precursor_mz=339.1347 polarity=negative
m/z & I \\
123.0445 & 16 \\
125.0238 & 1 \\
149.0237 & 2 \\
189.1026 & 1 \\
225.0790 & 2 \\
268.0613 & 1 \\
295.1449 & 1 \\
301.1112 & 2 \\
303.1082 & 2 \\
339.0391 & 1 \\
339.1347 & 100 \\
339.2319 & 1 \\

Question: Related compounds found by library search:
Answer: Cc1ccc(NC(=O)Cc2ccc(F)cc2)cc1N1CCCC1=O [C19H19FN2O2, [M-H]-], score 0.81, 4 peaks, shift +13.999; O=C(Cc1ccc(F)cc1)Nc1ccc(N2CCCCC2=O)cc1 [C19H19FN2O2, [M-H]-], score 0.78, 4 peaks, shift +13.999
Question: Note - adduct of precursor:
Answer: [M-H]-
Question: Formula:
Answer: C19H20N2O4
Question: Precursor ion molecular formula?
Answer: C19H19N2O4-
Question: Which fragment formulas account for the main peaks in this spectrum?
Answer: 123.0445 C7H7O2-
Question: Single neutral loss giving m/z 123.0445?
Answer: C12H12N2O2
Question: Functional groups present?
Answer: amide, benzene ring, pyrrolidine
Question: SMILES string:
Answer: Cc1cc(=O)oc(C)c1C(=O)Nc1ccccc1C(=O)N1CCCC1
Question: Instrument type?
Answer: Orbitrap ID-X
Question: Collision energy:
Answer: NCE 20%
